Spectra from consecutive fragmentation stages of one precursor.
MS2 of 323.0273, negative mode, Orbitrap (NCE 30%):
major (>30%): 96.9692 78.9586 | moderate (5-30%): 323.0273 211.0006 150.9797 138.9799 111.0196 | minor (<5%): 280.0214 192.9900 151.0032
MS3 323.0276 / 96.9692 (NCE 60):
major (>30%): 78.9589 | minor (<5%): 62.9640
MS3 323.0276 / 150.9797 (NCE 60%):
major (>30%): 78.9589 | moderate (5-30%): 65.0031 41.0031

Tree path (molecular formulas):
C9H12N2O9P-, minus C9H10N2O5 gives H2O4P-
C9H12N2O9P-, minus C6H8N2O4 gives C3H4O5P-
{"adduct": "[M-H]-", "formula": "C9H13N2O9P", "class": "Pyrimidine nucleotides / Pyrimidine ribonucleotides", "name": "Uridine 5'-monophosphate", "smiles": "n1(C2OC(COP(=O)(O)O)C(O)C2O)ccc(=O)[nH]c1=O"}
